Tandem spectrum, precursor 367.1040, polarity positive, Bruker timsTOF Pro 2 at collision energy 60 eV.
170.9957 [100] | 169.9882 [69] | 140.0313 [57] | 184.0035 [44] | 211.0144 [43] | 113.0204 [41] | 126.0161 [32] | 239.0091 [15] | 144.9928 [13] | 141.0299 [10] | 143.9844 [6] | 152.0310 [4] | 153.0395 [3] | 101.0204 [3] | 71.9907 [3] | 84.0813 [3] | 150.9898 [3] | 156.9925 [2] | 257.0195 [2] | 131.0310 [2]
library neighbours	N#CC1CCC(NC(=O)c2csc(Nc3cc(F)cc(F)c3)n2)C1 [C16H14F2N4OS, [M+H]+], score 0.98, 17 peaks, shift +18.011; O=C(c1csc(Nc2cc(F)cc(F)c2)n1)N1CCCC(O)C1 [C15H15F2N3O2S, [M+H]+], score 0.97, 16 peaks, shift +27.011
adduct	[M+H]+
formula	C16H16F2N4O2S
fragments	239.0091 C10H5F2N2OS+, 211.0144 C9H5F2N2S+, 126.0161 C6H2F2N+, 113.0204 C6H3F2+
smiles	CCN(C(=O)c1csc(Nc2cc(F)cc(F)c2)n1)C1CCNC1=O
